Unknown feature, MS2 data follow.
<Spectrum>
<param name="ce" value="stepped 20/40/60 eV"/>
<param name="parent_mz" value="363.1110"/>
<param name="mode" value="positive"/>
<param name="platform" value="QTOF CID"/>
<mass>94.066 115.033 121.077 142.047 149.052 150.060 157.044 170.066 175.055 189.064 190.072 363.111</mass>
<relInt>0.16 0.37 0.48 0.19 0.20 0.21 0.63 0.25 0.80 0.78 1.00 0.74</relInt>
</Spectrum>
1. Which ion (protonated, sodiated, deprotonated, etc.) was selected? [M+H]+
2. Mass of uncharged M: 362.1024
3. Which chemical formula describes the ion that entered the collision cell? C14H18F3N4O2S+
4. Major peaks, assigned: 189.064 C8H8F3N2+
5. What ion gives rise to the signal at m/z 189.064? C8H8F3N2+
6. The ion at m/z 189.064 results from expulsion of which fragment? C6H10N2O2S
7. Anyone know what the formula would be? C14H17F3N4O2S
8. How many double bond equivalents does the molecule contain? 7
9. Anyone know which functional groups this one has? aniline nitrogen; sulfonamide; benzene ring; imidazole; trifluoromethyl
10. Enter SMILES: CCn1cc(S(=O)(=O)Nc2ccccc2NCC(F)(F)F)nc1C
